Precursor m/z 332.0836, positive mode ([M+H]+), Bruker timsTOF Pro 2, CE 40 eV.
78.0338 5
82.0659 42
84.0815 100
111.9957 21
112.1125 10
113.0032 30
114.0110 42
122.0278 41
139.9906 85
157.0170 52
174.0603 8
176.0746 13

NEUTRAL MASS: 331.0757
CANDIDATE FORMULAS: C13H18ClN3O3S (+1.8 ppm), C12H23Cl2NO3S (-3.8 ppm), C16H11F6N (-9.8 ppm); 78 CHNOPSFCl formulas within 10 ppm
FORMULA: C13H18ClN3O3S
PRECURSOR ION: C13H19ClN3O3S+
FRAGMENTS: 176.0746 C7H14NO2S+; 174.0603 C7H12NO2S+; 157.0170 C6H6ClN2O+; 122.0278 C3H8NO2S+; 114.0110 C5H5ClN+; 84.0815 C5H10N+; 82.0659 C5H8N+; 78.0338 C5H4N+
DIAGNOSTIC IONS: 84.0815 = tetrahydropyridinium (piperidine type)
SMILES: C1CC(NC(=O)c2ccncc2Cl)CCN1S(=O)(=O)CC
